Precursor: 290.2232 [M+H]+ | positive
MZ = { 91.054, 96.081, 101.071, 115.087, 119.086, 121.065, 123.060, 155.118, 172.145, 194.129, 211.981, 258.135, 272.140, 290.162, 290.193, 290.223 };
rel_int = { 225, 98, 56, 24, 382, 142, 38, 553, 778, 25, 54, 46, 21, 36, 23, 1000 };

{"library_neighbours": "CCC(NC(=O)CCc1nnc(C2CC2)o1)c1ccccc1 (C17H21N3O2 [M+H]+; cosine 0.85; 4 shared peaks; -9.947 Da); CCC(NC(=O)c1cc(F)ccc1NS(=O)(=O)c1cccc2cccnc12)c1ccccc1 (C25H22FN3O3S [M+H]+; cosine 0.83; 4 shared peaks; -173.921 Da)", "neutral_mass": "289.2154", "formula": "C17H27N3O", "precursor_ion": "C17H28N3O+", "smiles": "CCC(NC1CCN(CC(=O)NC)CC1)c1ccccc1", "instrument": "Orbitrap ID-X", "collision_energy": "NCE 20%"}
